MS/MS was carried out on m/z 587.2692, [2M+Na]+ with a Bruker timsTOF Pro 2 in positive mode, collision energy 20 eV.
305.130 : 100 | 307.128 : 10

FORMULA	C14H22N2O2S
